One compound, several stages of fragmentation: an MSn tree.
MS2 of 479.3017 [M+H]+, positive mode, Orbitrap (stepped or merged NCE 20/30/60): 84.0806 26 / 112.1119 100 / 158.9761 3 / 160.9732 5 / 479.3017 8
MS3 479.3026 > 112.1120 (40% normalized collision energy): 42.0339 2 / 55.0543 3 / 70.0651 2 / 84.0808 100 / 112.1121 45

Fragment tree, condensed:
C28H39N4O3+ -(C21H25N3O3)-> C7H14N+
Molecular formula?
C28H38N4O3
Which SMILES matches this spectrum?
C1CN(C)CCC1Nc1cc(-c2ccc(C)o2)nc2cc(OCCCN3CCCC3)c(OC)cc12
